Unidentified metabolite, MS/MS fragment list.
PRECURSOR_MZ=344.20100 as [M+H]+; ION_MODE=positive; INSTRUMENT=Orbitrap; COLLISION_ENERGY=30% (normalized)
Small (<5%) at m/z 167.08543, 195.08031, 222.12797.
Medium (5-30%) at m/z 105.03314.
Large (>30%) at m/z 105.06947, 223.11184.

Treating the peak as [M+H]+ leaves a neutral of 344.20100 - 1.0073 = 343.1937 Da.
17 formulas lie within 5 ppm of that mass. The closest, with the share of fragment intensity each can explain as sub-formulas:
C24H25NO +0.3 ppm, 100%
C14H23F2N7O +1.5 ppm, 98%
C21H26FNO2 -3.0 ppm, 100%
Rather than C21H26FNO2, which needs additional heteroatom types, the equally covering C24H25NO is selected (+0.3 ppm, RDBE 13).
Main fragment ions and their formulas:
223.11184 C16H15O+, loss of C8H11N
105.06947 C8H9+, loss of C16H17NO
105.03314 C7H5O+, loss of C17H21N
Cleavage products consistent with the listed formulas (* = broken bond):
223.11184 *CCC(*)C(O)(c1ccccc1)c1ccccc1
105.06947 *C(C)c1ccccc1
Everything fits c1(C(O)(c2ccccc2)C2CCN2C(C)c2ccccc2)ccccc1, a C24H25NO molecule.
